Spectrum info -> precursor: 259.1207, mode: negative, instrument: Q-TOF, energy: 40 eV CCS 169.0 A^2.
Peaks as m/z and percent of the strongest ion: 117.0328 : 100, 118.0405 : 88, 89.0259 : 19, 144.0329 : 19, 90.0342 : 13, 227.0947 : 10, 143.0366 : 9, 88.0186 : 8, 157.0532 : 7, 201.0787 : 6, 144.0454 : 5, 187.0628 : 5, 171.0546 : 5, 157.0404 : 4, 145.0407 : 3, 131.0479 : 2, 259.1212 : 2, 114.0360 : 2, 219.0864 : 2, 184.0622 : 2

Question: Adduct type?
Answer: [M-H]-
Question: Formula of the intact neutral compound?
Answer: C13H16N4O2
Question: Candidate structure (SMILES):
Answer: N(CCOC)(C(=O)c1cccc2nn[nH]c12)C1CC1
